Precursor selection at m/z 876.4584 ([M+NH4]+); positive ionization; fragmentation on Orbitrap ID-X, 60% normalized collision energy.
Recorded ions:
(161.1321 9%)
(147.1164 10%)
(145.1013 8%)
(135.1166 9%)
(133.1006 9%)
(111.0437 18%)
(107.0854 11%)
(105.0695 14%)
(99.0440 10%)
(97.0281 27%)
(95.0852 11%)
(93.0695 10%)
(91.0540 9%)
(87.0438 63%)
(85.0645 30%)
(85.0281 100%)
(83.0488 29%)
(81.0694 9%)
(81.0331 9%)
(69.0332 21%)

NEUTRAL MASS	858.4249
PRECURSOR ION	C42H70NO18+
FORMULA	C42H66O18
RDBE	10
SMILES	COC1CC(OC2CCC3(C)C(CCC4C3CCC3(C)C(C5=CC(=O)OC5)C(O)CC43O)C2)OC(C)C1OC1OC(COC2OC(CO)C(O)C(O)C2O)C(O)C(O)C1O
